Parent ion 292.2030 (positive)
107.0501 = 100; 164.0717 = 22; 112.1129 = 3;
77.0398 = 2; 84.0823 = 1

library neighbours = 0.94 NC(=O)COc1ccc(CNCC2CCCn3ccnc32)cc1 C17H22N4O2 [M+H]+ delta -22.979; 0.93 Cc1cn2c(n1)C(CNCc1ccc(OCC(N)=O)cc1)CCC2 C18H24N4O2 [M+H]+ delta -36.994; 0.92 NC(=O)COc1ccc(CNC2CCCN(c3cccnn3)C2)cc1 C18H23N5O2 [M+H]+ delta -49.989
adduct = [M+H]+
formula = C16H25N3O2
diagnostic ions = 107.0501 = hydroxybenzyl, 77.0398 = phenyl
smiles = CCN1CCC(NCc2ccc(OCC(N)=O)cc2)CC1
instrument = Bruker timsTOF Pro 2
collision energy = 40 eV
